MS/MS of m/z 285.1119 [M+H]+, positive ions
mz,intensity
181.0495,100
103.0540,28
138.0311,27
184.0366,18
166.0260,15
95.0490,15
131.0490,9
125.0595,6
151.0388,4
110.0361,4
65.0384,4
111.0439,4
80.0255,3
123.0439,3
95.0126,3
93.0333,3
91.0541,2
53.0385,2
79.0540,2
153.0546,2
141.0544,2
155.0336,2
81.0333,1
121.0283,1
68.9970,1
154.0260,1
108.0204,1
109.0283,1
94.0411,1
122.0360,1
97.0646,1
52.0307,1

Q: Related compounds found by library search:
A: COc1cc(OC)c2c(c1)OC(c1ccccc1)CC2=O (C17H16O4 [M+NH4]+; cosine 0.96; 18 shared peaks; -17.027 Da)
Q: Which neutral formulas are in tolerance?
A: C7H14F2N6O4 (+0.6 ppm), C17H16O4 (-0.8 ppm), C8H18FN4O4P (-1.2 ppm), C9H18ClFN4O3 (-1.8 ppm); 20 CHNOPSFCl formulas within 5 ppm
Q: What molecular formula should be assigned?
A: C17H16O4
Q: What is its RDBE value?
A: 10
Q: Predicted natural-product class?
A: Shikimates and Phenylpropanoids; Flavonoids
Q: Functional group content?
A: ketone; phenol; methoxy; benzene ring
Q: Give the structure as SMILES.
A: COc1cc(O)c(C(=O)C=Cc2ccccc2)c(OC)c1
Q: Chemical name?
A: Flavokawain b
Q: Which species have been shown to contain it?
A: Piper methysticum, Piper majusculum, Persicaria ferruginea and 12 more
Q: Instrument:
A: Orbitrap ID-X
Q: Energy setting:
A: 60% (normalized)
